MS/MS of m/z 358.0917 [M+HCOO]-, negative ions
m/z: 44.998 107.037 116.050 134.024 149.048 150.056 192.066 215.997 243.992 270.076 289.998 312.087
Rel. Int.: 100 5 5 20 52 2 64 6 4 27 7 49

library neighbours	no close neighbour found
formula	C17H15NO5
smiles	CC(=O)Nc1ccc(OC2(C)OC(=O)c3ccccc3O2)cc1
name	Parcetasal
instrument	Orbitrap ID-X
collision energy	stepped or merged NCE 15/20/60
